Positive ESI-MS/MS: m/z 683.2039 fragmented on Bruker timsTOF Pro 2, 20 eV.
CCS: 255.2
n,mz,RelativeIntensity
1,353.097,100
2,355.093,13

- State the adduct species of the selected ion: [2M+Na]+
- MONOISOTOPIC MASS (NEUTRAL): 330.1072
- Which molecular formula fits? C14H22N2O3S2
